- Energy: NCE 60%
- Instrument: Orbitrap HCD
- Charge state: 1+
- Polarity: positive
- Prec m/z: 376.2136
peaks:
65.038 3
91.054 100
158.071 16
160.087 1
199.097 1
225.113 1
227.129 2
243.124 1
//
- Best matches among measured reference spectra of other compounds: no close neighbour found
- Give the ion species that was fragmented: [M+H]+
- Which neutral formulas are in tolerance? C14H27ClFN9 (+0.3 ppm), C22H25N5O (+1.1 ppm), C21H30ClN3O (-3.8 ppm), C13H31ClFN5O4 (+3.9 ppm); 25 CHNOPSFCl formulas within 5 ppm
- Formula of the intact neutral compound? C22H25N5O
- The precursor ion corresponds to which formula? C22H26N5O+
- Main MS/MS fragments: 158.071 C9H8N3+, 91.054 C7H7+
- Seeing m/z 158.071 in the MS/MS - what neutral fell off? C13H18N2O
- rdbe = 13
- Give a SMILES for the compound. Cc1cc(C)c2c(N3CCCC3)nc(C(=O)N(C)Cc3ccccc3)nc2n1
- Structure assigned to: N-BENZYL-N,5,7-TRIMETHYL-4-(PYRROLIDIN-1-YL)PYRIDO[2,3-D]PYRIMIDINE-2-CARBOXAMIDE
